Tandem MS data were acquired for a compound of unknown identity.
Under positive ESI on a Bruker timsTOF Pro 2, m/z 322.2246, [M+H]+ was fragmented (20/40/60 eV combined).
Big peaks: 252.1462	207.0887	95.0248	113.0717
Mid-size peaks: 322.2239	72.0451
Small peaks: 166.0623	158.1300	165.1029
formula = C16H27N5O2
smiles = CCC(CC)n1nccc1C(=O)N1CCN(C(=O)N(C)C)CC1
